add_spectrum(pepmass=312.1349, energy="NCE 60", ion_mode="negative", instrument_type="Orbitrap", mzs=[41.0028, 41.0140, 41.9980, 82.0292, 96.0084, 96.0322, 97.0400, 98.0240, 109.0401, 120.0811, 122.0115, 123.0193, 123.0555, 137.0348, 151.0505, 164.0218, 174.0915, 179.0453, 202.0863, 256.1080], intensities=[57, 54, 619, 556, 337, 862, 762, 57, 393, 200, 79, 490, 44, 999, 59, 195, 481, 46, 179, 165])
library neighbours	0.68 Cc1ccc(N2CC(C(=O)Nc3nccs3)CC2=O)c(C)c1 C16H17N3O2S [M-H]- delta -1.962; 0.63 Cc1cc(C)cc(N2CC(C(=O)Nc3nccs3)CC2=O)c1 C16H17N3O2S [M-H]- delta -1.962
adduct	[M-H]-
neutral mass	313.1426
formula	C17H19N3O3
fragments	137.0348 C6H5N2O2-, 97.0400 C4H5N2O-, 96.0322 C4H4N2O-, 82.0292 C4H4NO-, 41.9980 CNO-
diagnostic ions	41.9980 = cyanate
rdbe	10
groups	amide, lactam, benzene ring
smiles	CCc1ccc(N2CC(C(=O)Nc3cc(C)on3)CC2=O)cc1
